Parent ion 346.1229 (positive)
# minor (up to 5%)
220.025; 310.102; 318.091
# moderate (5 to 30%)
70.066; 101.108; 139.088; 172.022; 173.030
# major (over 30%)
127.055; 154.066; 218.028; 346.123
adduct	[M+H]+
candidate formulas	C17H19N3O3S (+2.6 ppm), C18H12FN7 (+5.2 ppm), C18H20NO4P (+7.6 ppm); 73 CHNOPSFCl formulas within 10 ppm
formula	C17H19N3O3S
fragments	218.028 C11H8NO2S+; 173.030 C10H7NS+; 172.022 C10H6NS+; 154.066 C11H8N+; 139.088 C7H11N2O+; 127.055 C10H7+; 101.108 C5H13N2+; 70.066 C4H8N+
diagnostic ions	70.066 = pyrrolinium (proline/pyrrolidine immonium)
rdbe	10
smiles	CNC1CCN(C(=O)CN2c3cccc4cccc(c34)S2(=O)=O)C1
instrument	Bruker timsTOF Pro 2
collision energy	20/40/60 eV combined
ccs	175.3
